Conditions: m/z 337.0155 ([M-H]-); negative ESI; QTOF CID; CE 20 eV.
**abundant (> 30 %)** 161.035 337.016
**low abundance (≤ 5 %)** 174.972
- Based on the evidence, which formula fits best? C15H12Cl2N2O3
- Fragment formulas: 174.972 C7H5Cl2O-; 161.035 C8H5N2O2-
- functional_groups: amide, methoxy, benzene ring, aryl chloride
- Candidate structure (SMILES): COc1cc(Cl)c(Cl)cc1C(=O)Nc1cccc(C(N)=O)c1
- Identified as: N-(3-carbamoylphenyl)-4,5-dichloro-2-methoxybenzamide
